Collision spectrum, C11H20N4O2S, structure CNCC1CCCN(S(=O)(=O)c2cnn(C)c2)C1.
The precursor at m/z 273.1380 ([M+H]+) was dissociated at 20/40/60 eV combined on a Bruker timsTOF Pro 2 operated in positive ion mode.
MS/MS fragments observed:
mass/charge: 82.0657 96.0811 97.0402 145.0075 188.0496 191.0853 242.0965 273.1386
Rel. Int.: 0.05 0.03 0.03 0.42 0.10 0.05 0.22 1.00
label: [C5H8N+] [C6H10N+] - [C4H5N2O2S+] [C6H10N3O2S+] [C7H15N2O2S+] [C10H16N3O2S+] [C11H21N4O2S+]
